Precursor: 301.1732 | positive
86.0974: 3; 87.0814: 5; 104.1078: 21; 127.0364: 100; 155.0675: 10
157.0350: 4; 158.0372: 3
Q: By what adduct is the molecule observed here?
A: [M+H]+
Q: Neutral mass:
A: 300.1649
Q: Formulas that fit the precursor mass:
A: C10H20N8O3 (+0.3 ppm), C15H22F2N2O2 (+3.3 ppm), C9H24N4O7 (+4.7 ppm); 22 CHNOPSFCl formulas within 10 ppm
Q: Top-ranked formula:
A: C15H22F2N2O2
Q: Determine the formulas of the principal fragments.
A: 155.0675 C9H9F2+, 127.0364 C7H5F2+, 104.1078 C5H14NO+
Q: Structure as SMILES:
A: CC(CNC(=O)NC(C)C(C)CO)c1ccc(F)c(F)c1
Q: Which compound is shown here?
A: 1-[2-(3,4-difluorophenyl)propyl]-3-(4-hydroxy-3-methylbutan-2-yl)urea
Q: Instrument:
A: Bruker timsTOF Pro 2
Q: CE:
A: 40 eV
